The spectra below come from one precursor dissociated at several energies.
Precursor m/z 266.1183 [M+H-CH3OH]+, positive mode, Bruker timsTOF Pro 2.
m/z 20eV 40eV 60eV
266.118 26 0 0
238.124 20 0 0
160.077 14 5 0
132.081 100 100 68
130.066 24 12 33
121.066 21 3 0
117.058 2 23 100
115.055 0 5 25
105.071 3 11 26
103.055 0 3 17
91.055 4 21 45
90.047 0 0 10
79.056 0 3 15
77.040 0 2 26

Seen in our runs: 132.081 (C9H10N+) tops the low-energy scan, 117.058 (C8H7N+) tops the high-energy scan.
{"fragments": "238.124 C16H16NO+, 160.077 C10H10NO+, 132.081 C9H10N+, 130.066 C9H8N+, 121.066 C8H9O+, 117.058 C8H7N+, 115.055 C9H7+, 105.071 C8H9+", "formula": "C18H19NO3", "smiles": "c1ccc2c(c1)N(C(=O)COc1ccccc1COC)CC2"}
